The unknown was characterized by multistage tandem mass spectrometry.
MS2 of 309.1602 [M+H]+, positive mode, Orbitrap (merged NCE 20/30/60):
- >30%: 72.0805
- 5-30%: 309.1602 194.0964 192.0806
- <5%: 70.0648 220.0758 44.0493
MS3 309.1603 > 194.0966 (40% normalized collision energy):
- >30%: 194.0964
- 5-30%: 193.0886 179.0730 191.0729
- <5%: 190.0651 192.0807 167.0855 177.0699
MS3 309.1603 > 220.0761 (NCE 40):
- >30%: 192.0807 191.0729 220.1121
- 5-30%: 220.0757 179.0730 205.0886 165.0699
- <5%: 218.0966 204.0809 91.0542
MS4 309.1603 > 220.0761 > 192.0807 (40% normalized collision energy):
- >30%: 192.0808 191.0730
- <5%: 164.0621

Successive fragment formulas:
C19H21N2O2+ -(C5H9NO2)-> C14H12N+
C19H21N2O2+ -(C4H11NO)-> C15H10NO+ -(CO)-> C14H10N+
FORMULA	C19H20N2O2
SMILES	CN(C)CCOC(=O)C1c2ccccc2C=Cc2ncccc21
